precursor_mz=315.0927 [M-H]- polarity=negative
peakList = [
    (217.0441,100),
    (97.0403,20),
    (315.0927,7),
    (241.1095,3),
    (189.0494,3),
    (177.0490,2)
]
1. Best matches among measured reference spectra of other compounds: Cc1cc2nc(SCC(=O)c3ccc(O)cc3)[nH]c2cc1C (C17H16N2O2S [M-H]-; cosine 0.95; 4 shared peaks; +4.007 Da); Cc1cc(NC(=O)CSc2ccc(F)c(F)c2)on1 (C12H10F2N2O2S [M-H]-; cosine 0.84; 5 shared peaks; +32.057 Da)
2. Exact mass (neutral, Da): 316.0994
3. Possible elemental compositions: C11H19ClF2N2O4 (-0.5 ppm), C16H22Cl2O2 (+0.9 ppm), C15H16N4O2S (+1.8 ppm); 28 CHNOPSFCl formulas within 5 ppm
4. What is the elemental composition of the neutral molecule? C15H16N4O2S
5. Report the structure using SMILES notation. Cc1cc(NC(=O)CSc2nc3cc(C)c(C)cc3[nH]2)no1
6. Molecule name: 2-[(5,6-dimethyl-1H-benzimidazol-2-yl)sulfanyl]-N-(5-methyl-1,2-oxazol-3-yl)acetamide
7. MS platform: Orbitrap ID-X
8. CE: 20% (normalized)
